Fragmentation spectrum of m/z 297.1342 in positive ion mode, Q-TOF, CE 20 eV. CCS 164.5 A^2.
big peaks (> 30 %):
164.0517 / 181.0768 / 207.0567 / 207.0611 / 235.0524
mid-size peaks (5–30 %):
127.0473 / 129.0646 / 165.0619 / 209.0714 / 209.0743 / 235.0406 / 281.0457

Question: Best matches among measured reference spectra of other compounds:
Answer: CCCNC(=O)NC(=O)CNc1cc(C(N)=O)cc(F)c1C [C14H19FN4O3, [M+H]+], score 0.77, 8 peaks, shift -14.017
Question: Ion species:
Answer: [M+H]+
Question: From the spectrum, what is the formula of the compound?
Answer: C13H17FN4O3
Question: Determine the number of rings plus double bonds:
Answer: 7
Question: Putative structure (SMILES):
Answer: CCNC(=O)NC(=O)CNc1cc(C(N)=O)cc(F)c1C
